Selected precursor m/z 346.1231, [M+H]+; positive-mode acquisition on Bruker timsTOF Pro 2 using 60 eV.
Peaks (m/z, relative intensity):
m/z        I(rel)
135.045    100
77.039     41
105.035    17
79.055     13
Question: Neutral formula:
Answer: C17H19N3O3S
Question: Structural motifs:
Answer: amide; tertiary amine; benzene ring; piperazine; thiazole
Question: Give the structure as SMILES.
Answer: s1cc(C(=O)N2CCN(Cc3ccc4c(c3)OCO4)CC2)nc1C
